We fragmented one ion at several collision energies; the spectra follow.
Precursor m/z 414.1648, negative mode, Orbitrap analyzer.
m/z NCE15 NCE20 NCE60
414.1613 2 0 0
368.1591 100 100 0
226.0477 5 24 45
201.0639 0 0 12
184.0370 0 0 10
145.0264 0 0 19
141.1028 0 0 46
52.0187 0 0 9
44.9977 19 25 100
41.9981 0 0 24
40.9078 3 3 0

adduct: [M+HCOO]-
fragments: 368.1591 C18H21F3N3O2-, 201.0639 C9H8F3N2-, 145.0264 C7H4F3-, 141.1028 C7H13N2O-, 41.9981 CNO-
formula: C18H22F3N3O2
smiles: O=C(CCC1CCNC1)NC1CC(=O)N(c2cccc(C(F)(F)F)c2)C1
